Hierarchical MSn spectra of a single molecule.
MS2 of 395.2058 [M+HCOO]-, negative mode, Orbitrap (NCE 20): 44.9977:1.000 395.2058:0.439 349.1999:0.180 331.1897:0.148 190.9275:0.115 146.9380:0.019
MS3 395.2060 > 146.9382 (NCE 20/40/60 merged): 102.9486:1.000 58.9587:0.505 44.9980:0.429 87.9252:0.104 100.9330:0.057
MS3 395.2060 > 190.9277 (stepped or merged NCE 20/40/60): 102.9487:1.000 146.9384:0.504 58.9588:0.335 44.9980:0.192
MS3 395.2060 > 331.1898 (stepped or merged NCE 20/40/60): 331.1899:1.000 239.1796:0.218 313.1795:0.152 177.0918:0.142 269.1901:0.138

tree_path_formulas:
C21H31O7- -(CH4O3)-> C20H27O4-
{"formula": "C20H30O5", "smiles": "C=C1C(=O)C23C(O)CC4C(C)(C)CCC(O)C4(CO)C2CCC1C3O", "name": "kamebakaurin"}
